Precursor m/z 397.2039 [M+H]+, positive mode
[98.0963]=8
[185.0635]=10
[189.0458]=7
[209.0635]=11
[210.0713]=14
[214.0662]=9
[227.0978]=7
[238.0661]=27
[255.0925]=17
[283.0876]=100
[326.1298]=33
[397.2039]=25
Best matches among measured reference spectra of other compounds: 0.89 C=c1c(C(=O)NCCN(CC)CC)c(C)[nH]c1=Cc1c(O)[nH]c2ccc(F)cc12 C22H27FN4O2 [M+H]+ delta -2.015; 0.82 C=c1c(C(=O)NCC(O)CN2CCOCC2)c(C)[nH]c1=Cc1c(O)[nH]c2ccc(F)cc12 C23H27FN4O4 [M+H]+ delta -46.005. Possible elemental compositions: C15H25FN10S (-0.5 ppm), C16H33ClN4O3S (+1.1 ppm), C22H25FN4O2 (+1.2 ppm), C14H32N6O3S2 (-2.8 ppm), C17H25F5N4O (+4.5 ppm); 39 CHNOPSFCl formulas within 5 ppm. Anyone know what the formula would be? C22H25FN4O2. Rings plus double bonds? 12. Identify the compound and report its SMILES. Cc1[nH]c(C=C2C(=O)Nc3ccc(F)cc32)c(C)c1C(=O)NCCN1CCCC1. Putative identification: Toceranib. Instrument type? Orbitrap ID-X, MSn scans merged into one pseudo-MS2. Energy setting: NCE 20/30/40/60 merged.
